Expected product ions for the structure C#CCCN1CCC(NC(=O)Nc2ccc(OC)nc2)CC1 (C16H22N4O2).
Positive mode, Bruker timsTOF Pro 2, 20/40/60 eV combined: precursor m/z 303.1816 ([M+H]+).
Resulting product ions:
80.0501 (3, C5H6N+), 82.0654 (6, C5H8N+), 98.0726 (2), 108.0817 (3, C7H10N+), 136.1127 (46, C9H14N+), 139.0871 (4, C7H11N2O+), 151.0510 (36, C7H7N2O2+), 153.1396 (48, C9H17N2+), 179.1185 (12, C10H15N2O+), 234.1241 (2, C12H16N3O2+), 303.1822 (100, C16H23N4O2+)
CCS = 177.2
